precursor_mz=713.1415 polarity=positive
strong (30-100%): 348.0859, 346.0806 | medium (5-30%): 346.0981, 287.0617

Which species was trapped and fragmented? [2M+Na]+. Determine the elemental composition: C14H14F3N3O2S. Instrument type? Bruker timsTOF Pro 2. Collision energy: 60 eV. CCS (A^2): 288.9.
